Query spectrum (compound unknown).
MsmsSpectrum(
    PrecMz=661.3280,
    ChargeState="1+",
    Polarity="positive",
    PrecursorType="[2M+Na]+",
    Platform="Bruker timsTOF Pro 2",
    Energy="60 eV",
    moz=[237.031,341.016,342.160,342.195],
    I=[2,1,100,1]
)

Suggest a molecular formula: C17H22FN3O2. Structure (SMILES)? N#Cc1ccc(F)c(CNC(=O)NCCCC2CCCCO2)c1.
